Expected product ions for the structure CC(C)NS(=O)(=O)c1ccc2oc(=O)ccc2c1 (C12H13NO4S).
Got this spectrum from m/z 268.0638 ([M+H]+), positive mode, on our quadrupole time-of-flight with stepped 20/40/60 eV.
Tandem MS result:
89.040:256 91.055:77 117.035:106[C8H5O+] 118.042:118[C8H6O+] 145.028:156[C9H5O2+] 146.037:294[C9H6O2+] 161.025:57 163.040:52 208.991:130[C9H5O4S+] 226.019:310[C9H8NO4S+] 268.065:999[C12H14NO4S+]
CCS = 162.0
